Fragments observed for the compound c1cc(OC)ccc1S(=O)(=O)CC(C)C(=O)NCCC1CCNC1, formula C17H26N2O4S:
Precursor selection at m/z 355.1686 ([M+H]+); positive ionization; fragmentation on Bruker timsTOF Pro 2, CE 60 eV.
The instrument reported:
  155.017, 100 = C7H7O2S+
  98.098, 21 = C6H12N+
  127.022, 16 = C6H7OS+
  123.045, 13
  107.050, 6 = C7H7O+
  138.015, 6 = C7H6OS+
  77.040, 6
  92.027, 5 = C6H4O+
Collision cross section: 183.7
